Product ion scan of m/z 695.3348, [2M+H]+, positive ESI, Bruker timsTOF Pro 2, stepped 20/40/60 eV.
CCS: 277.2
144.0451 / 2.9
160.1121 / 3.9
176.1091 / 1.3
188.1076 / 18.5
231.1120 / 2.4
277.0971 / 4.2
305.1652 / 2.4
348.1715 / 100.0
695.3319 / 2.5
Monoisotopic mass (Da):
347.1634
Best-fit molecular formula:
C21H21N3O2
Annotated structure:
O=C(NCc1ccc(C(=O)N2CCCC2)cc1)c1c[nH]c2ccccc12
